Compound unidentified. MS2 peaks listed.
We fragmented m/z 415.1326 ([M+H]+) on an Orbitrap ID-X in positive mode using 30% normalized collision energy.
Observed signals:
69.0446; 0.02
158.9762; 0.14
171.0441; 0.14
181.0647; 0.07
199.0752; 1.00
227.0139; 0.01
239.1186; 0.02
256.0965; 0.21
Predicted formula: C21H22N2O5S. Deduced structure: CCOc1ccc2ccccc2c1C(=O)NC1C(=O)N2C1SC(C)(C)C2C(=O)O. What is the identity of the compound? nafcillin.
